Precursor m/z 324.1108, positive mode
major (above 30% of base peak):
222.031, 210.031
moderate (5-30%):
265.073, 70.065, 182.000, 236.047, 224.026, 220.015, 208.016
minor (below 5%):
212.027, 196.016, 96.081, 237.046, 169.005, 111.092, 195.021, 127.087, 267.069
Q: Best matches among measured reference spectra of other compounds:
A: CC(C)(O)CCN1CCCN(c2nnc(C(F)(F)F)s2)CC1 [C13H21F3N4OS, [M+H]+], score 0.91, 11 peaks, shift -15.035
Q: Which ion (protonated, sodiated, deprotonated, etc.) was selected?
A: [M+H]+
Q: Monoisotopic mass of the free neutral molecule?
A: 323.1028
Q: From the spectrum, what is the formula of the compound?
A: C11H16F3N5OS
Q: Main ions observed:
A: 265.073 C9H12F3N4S+, 222.031 C7H7F3N3S+, 210.031 C6H7F3N3S+
Q: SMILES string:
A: C1CN(c2nnc(C(F)(F)F)s2)CCCN1CC(=O)NC
Q: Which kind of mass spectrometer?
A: Bruker timsTOF Pro 2
Q: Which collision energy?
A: 40 eV
Q: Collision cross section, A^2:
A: 164.0
